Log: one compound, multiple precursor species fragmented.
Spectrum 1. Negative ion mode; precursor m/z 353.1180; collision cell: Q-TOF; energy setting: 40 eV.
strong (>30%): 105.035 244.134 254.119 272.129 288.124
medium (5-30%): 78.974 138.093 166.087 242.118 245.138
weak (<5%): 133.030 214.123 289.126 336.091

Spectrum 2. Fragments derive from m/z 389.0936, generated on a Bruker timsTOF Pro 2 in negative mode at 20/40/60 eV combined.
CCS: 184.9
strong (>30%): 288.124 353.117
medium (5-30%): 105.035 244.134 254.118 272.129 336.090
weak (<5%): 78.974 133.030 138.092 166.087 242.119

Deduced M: 354.1253 from 353.1180 as [M-H]-; 354.1242 from 389.0936 as [M+Cl]-.
Formula: C16H22N2O5S
Fragments: from the [M-H]- precursor, 272.129 C16H18NO3-; 254.119 C16H16NO2-; 244.134 C15H18NO2-; 166.087 C9H12NO2-; 105.035 C7H5O-
Smiles: O=C(O)CCC1CCCCN1C(=O)c1cccc(CS(N)(=O)=O)c1
Name: 3-{1-[3-(sulfamoylmethyl)benzoyl]piperidin-2-yl}propanoic acid
